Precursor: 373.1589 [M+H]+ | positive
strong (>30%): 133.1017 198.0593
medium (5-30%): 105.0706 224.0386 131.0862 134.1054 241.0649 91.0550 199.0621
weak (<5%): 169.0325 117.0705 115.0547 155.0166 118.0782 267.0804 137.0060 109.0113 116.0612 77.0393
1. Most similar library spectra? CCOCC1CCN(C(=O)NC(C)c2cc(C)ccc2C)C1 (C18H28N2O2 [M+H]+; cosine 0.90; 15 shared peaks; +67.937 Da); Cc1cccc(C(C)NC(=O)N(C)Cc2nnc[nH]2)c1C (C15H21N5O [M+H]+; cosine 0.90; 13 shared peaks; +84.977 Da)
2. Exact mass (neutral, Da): 372.1508
3. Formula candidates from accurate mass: C20H24N2O3S (+2.3 ppm), C19H29ClO3S (-2.6 ppm), C15H30FO5PS (-5.2 ppm), C16H20N8OS (+9.5 ppm); 94 CHNOPSFCl formulas within 10 ppm
4. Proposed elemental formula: C20H24N2O3S
5. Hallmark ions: 91.0550 = benzyl/tropylium
6. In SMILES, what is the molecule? O=C(NC(C)c1cccc(C)c1C)N1CCS(=O)(=O)c2ccccc2C1
7. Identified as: N-[1-(2,3-dimethylphenyl)ethyl]-1,1-dioxo-2,3,4,5-tetrahydro-1lambda6,4-benzothiazepine-4-carboxamide
8. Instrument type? Bruker timsTOF Pro 2
9. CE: 20/40/60 eV combined
10. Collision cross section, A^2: 183.4
